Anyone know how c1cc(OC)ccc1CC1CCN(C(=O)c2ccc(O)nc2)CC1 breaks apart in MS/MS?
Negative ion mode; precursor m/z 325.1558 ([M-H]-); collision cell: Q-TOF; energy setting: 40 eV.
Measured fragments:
intense (> 30 %) at m/z 203.0828 325.1555.
moderate (5–30 %) at m/z 93.0222 121.0171.
faint (≤ 5 %) at m/z 149.0355 162.0441 310.1309.
Ion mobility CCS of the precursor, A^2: 196.3
